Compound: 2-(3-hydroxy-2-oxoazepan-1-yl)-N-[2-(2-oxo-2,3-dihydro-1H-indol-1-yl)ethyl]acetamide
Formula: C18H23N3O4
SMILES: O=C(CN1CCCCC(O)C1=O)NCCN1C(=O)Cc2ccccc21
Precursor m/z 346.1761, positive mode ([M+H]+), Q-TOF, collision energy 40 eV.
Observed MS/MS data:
70.0656|4 <C4H8N+>, 85.0653|9 <C5H9O+>, 114.0917|100 <C6H12NO+>, 142.0868|55 <C7H12NO2+>, 170.0816|13 <C8H12NO3+>
Ion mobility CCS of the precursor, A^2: 182.2
